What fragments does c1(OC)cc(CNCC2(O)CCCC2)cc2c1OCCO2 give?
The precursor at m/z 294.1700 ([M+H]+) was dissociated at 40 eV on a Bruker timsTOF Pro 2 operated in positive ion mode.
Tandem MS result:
# Peak m/z	Rel. Int.	ion
77.0389	0.041	C6H5+
91.0546	0.020	C7H7+
120.0214	0.034	C7H4O2+
136.0526	0.022	C8H8O2+
151.0765	0.056	C9H11O2+
153.0557	0.067	C8H9O3+
161.0602	0.035	C10H9O2+
179.0709	1.000	C10H11O3+
